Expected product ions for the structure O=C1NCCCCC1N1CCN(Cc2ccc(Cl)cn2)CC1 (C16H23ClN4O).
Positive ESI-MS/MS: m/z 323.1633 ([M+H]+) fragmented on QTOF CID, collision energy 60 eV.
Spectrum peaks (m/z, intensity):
70.0655 5 C4H8N+
82.0653 7 C5H8N+
83.0607 11 C4H7N2+
84.0809 100 C5H10N+
85.0760 7 C4H9N2+
90.0343 10 C6H4N+
96.0811 5 C6H10N+
97.0765 22 C5H9N2+
98.0841 21 C5H10N2+
98.9996 6
99.0916 17 C5H11N2+
110.0968 4 C7H12N+
112.0763 5 C6H10NO+
125.1081 7 C7H13N2+
126.0111 64 C6H5ClN+
140.0259 5 C7H7ClN+
141.0328 3
152.0257 4 C8H7ClN+
169.0530 8 C8H10ClN2+
Collision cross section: 176.7
